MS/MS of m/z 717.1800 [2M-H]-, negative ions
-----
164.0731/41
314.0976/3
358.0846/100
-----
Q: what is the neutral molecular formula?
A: C19H18ClNO4
Q: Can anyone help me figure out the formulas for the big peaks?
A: 358.0846 C19H17ClNO4-, 164.0731 C9H10NO2-
Q: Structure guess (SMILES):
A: O=C(O)CN(Cc1ccccc1)C(=O)C1COc2ccc(Cl)cc2C1
Q: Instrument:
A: Bruker timsTOF Pro 2
Q: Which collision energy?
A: 20/40/60 eV combined
Q: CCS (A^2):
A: 256.9
